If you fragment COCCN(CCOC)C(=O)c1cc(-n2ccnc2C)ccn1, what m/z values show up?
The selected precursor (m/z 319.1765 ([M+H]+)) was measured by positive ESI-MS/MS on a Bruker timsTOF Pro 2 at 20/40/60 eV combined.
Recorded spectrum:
big peaks (> 30 %) at m/z 319.178 [C16H23N4O3+].
mid-size peaks (5–30 %) at m/z 192.090 [C10H12N2O2+] 160.087 [C9H10N3+] 159.079 158.072 [C9H8N3+] 119.061.
small peaks (≤ 5 %) at m/z 144.056 [C8H6N3+] 83.061 [C4H7N2+].
